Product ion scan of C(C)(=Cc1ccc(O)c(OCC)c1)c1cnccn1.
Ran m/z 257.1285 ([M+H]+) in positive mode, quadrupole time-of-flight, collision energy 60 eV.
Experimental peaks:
# 30-100%
77.0386 [C6H5+] / 115.0551 [C9H7+] / 127.0545 / 130.0659 / 154.0655 / 156.0698 / 157.0771 / 168.0683 [C11H8N2+] / 169.0761 [C11H9N2+] / 171.0934 [C11H11N2+] / 181.0763 [C12H9N2+] / 182.0820 / 183.0921 [C12H11N2+] / 184.0643 [C11H8N2O+] / 199.0862 [C12H11N2O+] / 227.0806 [C13H11N2O2+]
